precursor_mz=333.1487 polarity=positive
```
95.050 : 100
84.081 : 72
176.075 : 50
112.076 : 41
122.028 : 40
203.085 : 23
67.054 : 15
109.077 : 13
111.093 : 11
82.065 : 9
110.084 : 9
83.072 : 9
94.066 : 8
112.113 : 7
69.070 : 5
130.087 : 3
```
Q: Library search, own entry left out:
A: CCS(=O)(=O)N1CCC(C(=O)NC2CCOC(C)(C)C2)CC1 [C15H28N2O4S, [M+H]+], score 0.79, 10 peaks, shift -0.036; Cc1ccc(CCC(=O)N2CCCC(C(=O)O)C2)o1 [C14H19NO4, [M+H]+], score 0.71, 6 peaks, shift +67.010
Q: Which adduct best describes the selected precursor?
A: [M+H]+
Q: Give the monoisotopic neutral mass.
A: 332.1406
Q: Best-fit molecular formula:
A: C14H24N2O5S
Q: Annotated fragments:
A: 176.075 C7H14NO2S+, 122.028 C3H8NO2S+, 112.076 C6H10NO+, 95.050 C6H7O+, 84.081 C5H10N+
Q: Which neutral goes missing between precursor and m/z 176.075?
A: C7H11NO3
Q: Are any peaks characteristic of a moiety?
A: 84.081 = tetrahydropyridinium (piperidine type)
Q: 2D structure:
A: CCS(=O)(=O)N1CCC(C(=O)NC2CCCC2C(=O)O)CC1
Q: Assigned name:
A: rac-(1R,2S)-2-[1-(ethanesulfonyl)piperidine-4-amido]cyclopentane-1-carboxylic acid
Q: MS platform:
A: Bruker timsTOF Pro 2
Q: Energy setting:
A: 40 eV
Q: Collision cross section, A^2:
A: 172.5
